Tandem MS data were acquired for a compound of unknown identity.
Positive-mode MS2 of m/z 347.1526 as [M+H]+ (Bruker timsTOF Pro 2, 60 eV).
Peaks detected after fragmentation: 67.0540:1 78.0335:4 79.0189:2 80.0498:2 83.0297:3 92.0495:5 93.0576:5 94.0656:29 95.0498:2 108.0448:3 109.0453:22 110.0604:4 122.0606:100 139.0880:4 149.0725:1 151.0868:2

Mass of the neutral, [M+H]+ basis: 347.1526 - 1.0073 = 346.1453 Da
Mass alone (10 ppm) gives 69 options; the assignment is C17H19FN4O3, error +3.5 ppm, RDBE 10.
Peak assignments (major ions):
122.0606 C7H8NO+, loss of C10H12FN3O2
110.0604 C6H8NO+, loss of C11H12FN3O2
109.0453 C7H6F+, loss of C10H14N4O3; fluorobenzyl
108.0448 C6H6NO+, loss of C11H14FN3O2
94.0656 C6H8N+, loss of C11H12FN3O3
92.0495 C6H6N+, loss of C11H14FN3O3
78.0335 C5H4N+, loss of C12H16FN3O3
The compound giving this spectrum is 2-({[(4-fluorophenyl)methyl]carbamoyl}amino)-N-[(6-methoxypyridin-3-yl)methyl]acetamide, C17H19FN4O3, SMILES COc1ccc(CNC(=O)CNC(=O)NCc2ccc(F)cc2)cn1.
